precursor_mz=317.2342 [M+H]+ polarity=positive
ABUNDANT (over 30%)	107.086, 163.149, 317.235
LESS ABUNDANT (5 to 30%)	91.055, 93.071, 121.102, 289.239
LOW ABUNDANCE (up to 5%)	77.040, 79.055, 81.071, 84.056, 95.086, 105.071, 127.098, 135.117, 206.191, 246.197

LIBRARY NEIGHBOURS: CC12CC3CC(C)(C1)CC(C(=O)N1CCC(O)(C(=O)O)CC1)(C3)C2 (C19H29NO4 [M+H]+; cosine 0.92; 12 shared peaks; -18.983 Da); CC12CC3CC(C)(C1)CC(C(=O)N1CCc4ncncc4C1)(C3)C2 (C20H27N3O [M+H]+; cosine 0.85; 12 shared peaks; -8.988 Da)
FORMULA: C18H28N4O
NEUTRAL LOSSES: CO (carbon monoxide) to 289.239
SMILES: C(c1nncn1C)N(C)C(=O)C12CC3CC(C)(CC(C)(C3)C1)C2
INSTRUMENT: Bruker timsTOF Pro 2
COLLISION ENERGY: 20/40/60 eV combined
CCS: 183.4
